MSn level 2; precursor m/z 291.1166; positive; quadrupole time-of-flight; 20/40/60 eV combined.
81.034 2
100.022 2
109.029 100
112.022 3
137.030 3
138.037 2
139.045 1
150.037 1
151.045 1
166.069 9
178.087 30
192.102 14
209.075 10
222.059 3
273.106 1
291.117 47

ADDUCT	[M+H]+
NEUTRAL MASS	290.1089
CANDIDATE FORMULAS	C7H20ClFN6OS (+0.5 ppm), C15H18N2O2S (+1.5 ppm), C16H19O3P (+7.4 ppm), C7H17ClF2N6O2 (+8.2 ppm); 38 CHNOPSFCl formulas within 10 ppm
FORMULA	C15H18N2O2S
FRAGMENTS	192.102 C11H14NO2+, 178.087 C10H12NO2+, 109.029 C6H5O2+
SMILES	Cc1csc(C2CCCCN2C(=O)c2occc2C)n1
